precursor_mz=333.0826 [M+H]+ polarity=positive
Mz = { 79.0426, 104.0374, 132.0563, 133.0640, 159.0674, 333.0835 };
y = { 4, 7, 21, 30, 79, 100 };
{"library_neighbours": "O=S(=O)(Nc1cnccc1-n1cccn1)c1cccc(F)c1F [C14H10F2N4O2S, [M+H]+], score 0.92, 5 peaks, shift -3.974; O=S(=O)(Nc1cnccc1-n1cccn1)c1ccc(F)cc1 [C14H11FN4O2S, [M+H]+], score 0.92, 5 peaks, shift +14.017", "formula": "C15H13FN4O2S", "smiles": "Cc1cc(S(=O)(=O)Nc2cnccc2-n2cccn2)ccc1F", "instrument": "Bruker timsTOF Pro 2", "collision_energy": "stepped 20/40/60 eV"}
